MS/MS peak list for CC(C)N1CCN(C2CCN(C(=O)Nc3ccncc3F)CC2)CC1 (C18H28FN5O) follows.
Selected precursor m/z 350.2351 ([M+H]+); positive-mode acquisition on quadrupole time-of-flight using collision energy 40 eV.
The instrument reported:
strong (>30%): 84.081 [C5H10N+] 129.139 [C7H17N2+] 139.031 [C6H4FN2O+] 212.213 [C12H26N3+]
medium (5-30%): 87.092 [C4H11N2+] 110.060 [C6H8NO+] 222.104 [C11H13FN3O+]
weak (<5%): 126.116 [C7H14N2+] 141.139 [C8H17N2+] 170.166 [C9H20N3+] 195.137 [C10H17N3O+] 210.160 [C11H20N3O+]
Ion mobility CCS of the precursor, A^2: 174.1
